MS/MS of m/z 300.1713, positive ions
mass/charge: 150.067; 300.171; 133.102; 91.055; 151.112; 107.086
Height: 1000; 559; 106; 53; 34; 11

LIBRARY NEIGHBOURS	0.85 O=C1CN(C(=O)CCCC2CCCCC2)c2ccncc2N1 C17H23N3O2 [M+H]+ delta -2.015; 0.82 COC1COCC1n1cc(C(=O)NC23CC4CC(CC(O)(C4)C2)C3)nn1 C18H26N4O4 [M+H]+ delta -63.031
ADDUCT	[M+H]+
NEUTRAL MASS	299.1634
FORMULA	C17H21N3O2
FRAGMENTS	150.067 C7H8N3O+; 133.102 C10H13+; 91.055 C7H7+
GROUPS	amide; lactam; pyridine
SMILES	O=C1CN(C(=O)C2CC2C2CCCCC2)c2ccncc2N1
INSTRUMENT	Bruker timsTOF Pro 2
COLLISION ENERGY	20 eV
CCS	181.7
